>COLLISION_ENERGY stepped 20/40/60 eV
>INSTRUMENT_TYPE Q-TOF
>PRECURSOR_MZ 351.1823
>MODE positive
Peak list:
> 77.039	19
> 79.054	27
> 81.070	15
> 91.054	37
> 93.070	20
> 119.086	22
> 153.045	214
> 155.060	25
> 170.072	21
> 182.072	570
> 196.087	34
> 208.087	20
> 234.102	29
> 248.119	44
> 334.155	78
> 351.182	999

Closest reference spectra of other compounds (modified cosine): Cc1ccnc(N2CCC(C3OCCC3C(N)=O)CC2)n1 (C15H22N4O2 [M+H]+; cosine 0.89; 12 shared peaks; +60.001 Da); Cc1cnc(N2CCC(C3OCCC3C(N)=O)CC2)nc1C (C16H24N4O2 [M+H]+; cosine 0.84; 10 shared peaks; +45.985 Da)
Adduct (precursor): [M+H]+
neutral_monoisotopic_mass: 350.1743
Q: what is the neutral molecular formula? C20H22N4O2
Predicted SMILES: N#Cc1cc(N2CCC(C3OCCC3C(N)=O)CC2)nc2ccccc12
Common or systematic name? (2R,3S)-2-[1-(4-cyanoquinolin-2-yl)piperidin-4-yl]oxolane-3-carboxamide
